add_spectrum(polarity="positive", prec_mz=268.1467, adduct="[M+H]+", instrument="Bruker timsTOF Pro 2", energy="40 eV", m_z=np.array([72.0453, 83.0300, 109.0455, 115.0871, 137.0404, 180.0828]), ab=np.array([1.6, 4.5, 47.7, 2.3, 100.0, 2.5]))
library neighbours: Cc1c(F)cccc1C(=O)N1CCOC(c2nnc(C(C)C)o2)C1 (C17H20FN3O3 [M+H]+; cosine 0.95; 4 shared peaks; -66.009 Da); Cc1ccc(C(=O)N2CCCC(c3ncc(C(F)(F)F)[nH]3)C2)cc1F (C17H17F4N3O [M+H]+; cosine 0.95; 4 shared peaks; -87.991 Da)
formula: C13H18FN3O2
diagnostic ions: 109.0455 = fluorobenzyl
smiles: Cc1cc(F)ccc1C(=O)NCCNC(=O)N(C)C
